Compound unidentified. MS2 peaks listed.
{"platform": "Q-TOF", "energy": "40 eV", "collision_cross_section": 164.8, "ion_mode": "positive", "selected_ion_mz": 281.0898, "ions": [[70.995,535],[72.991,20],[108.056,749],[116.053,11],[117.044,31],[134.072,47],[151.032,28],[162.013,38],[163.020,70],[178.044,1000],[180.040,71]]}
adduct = [M+H]+
formula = C12H16N4S2
smiles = Cn1cc(-c2nc(CN3CCSCC3)cs2)cn1
